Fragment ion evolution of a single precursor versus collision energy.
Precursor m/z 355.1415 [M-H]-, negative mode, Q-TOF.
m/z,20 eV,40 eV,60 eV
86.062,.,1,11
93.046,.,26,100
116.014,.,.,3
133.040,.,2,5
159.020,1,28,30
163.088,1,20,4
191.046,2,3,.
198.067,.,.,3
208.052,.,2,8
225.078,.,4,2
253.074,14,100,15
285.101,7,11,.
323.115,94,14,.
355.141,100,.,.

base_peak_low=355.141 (C18H19N4O4-); base_peak_high=93.046 (C5H5N2-)
Product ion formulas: 323.115 C17H15N4O3-, 285.101 C14H13N4O3-, 253.074 C13H9N4O2-, 163.088 C9H11N2O-, 159.020 C8H3N2O2-, 93.046 C5H5N2-, 86.062 C4H8NO-
Which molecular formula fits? C18H20N4O4
Common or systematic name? methyl N-{3-[2-(2-methylpropanamido)pyridine-4-amido]phenyl}carbamate
Any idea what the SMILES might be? c1ccc(NC(=O)OC)cc1NC(=O)c1ccnc(NC(=O)C(C)C)c1
